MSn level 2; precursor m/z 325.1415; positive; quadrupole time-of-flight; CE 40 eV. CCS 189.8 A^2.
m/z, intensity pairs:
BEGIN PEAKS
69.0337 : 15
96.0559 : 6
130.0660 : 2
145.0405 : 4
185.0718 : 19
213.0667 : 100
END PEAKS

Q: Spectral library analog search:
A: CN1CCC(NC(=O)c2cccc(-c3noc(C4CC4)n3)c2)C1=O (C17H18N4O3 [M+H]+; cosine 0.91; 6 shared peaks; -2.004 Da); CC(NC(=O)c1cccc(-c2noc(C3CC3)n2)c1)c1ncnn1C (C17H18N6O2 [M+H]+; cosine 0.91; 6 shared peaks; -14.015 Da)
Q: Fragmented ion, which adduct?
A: [M+H]+
Q: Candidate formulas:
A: C16H16N6O2 (+2.3 ppm), C8H17F5N6O2 (+2.8 ppm), C12H21F5O4 (-5.5 ppm); 53 CHNOPSFCl formulas within 10 ppm
Q: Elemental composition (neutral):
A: C16H16N6O2
Q: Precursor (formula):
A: C16H17N6O2+
Q: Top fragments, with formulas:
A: 213.0667 C12H9N2O2+, 185.0718 C11H9N2O+, 96.0559 C4H6N3+
Q: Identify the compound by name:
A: 3-(5-cyclopropyl-1,2,4-oxadiazol-3-yl)-N-[(5-methyl-1H-1,2,4-triazol-3-yl)methyl]benzamide
Q: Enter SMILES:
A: Cc1nc(CNC(=O)c2cccc(-c3noc(C4CC4)n3)c2)n[nH]1
